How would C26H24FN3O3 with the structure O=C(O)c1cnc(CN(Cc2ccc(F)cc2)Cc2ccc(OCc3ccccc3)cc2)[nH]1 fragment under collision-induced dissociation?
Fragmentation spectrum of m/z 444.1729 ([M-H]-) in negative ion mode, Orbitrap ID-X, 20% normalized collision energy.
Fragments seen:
[444.1710, 100] / [376.0780, 34] / [400.1806, 11] / [124.0276, 10] / [334.0677, 9] / [189.0553, 7] / [244.0719, 5] / [228.0824, 4] / [200.0825, 3] / [171.0446, 2] / [202.0777, 2]
